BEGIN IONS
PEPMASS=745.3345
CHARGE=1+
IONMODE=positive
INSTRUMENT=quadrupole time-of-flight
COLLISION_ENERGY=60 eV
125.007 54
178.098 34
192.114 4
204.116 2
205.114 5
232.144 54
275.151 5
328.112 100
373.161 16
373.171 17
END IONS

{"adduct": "[2M+H]+", "neutral_mass": "372.1620", "formula": "C19H24N4O2S", "smiles": "CCNC(=O)c1ccc(N2CCC(NC(=O)c3ccc(C)s3)CC2)nc1"}
